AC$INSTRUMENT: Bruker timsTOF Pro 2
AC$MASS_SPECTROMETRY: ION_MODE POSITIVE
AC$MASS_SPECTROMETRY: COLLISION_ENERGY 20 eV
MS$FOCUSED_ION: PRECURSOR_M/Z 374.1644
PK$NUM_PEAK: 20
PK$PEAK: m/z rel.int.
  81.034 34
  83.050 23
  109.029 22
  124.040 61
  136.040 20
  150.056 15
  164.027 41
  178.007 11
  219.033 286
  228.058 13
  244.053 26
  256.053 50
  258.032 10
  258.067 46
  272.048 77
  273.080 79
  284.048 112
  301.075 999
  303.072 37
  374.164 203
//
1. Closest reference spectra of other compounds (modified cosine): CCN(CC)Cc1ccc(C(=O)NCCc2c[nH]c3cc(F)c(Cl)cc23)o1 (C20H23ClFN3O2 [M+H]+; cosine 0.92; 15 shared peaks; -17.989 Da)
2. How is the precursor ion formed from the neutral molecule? [M+H]+
3. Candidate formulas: C20H24ClN3O2 (+3.8 ppm), C15H25Cl2N7 (+6.1 ppm), C18H28FNO2S2 (+6.9 ppm), C21H25FNO2P (-9.6 ppm); 73 CHNOPSFCl formulas within 10 ppm
4. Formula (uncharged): C20H24ClN3O2
5. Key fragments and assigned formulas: 301.075 C16H14ClN2O2+; 284.048 C16H11ClNO2+; 273.080 C15H14ClN2O+; 272.048 C15H11ClNO2+; 219.033 C11H8ClN2O+
6. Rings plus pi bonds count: 10
7. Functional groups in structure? amide, tertiary amine, benzene ring, indole, furan, aryl chloride
8. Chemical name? N-[2-(7-chloro-1H-indol-3-yl)ethyl]-5-[(diethylamino)methyl]furan-2-carboxamide
9. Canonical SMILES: CCN(CC)Cc1ccc(C(=O)NCCc2c[nH]c3c(Cl)cccc23)o1
